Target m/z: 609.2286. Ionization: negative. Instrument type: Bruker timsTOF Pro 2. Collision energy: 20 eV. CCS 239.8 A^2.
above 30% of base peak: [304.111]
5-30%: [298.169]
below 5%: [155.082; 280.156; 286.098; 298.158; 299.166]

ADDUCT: [2M-H]-
FORMULA: C15H16FN3O3
SMILES: O=C(O)C1CCCN(Cc2nc(-c3ccc(F)cc3)no2)C1
NAME: 1-{[3-(4-fluorophenyl)-1,2,4-oxadiazol-5-yl]methyl}piperidine-3-carboxylic acid
